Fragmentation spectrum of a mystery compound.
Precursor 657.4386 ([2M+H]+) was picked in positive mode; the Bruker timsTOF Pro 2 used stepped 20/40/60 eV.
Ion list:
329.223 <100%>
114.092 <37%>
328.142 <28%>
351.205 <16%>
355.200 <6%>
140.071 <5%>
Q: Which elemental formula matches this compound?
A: C20H28N2O2
Q: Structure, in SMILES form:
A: C(=O)(NCC1CCCCC1c1ccccc1)N1CC2COCC2C1
Q: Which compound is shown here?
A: (3aR,6aS)-N-[(2-phenylcyclohexyl)methyl]-hexahydro-1H-furo[3,4-c]pyrrole-5-carboxamide
